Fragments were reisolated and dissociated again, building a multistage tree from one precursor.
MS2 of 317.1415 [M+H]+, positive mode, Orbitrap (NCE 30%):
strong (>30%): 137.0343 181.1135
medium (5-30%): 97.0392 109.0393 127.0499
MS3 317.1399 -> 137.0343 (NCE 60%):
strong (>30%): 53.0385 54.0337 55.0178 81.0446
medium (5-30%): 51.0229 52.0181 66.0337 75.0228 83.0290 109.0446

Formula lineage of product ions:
C16H18FN4O2+ -(C10H13FN2)-> C6H5N2O2+
Formula: C16H17FN4O2. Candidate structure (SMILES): O=C(Cn1ncccc1=O)N1CCN(c2ccc(F)cc2)CC1.
